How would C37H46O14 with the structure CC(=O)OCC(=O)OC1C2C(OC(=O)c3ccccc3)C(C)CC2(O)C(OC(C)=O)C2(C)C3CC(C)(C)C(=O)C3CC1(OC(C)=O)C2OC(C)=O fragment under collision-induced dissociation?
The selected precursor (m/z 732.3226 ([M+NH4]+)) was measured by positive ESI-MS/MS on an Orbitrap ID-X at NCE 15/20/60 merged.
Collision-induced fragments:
tall [> 30 %] | 105.033 [C7H5O+]	267.174	295.169	313.180	355.190	655.275 [C35H43O12+]
medium [5–30 %] | 195.117	277.159
